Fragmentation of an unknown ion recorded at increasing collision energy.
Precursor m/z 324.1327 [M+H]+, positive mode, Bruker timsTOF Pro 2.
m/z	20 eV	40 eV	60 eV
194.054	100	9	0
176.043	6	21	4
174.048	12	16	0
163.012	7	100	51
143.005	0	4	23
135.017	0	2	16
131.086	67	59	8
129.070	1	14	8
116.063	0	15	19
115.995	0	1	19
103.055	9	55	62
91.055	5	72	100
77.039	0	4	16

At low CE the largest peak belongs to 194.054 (C6H7F3N3O+); by high CE, 91.055 (C7H7+) is largest.
- What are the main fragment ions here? 194.054 C6H7F3N3O+, 176.043 C6H5F3N3+, 174.048 C6H6F2N3O+, 163.012 C5H2F3N2O+, 143.005 C5HF2N2O+, 135.017 C4H2F3N2+, 131.086 C10H11+, 103.055 C8H7+
- What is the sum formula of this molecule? C16H16F3N3O
- SMILES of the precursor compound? CN(CC1(c2ccccc2)CC1)C(=O)c1nc[nH]c1C(F)(F)F
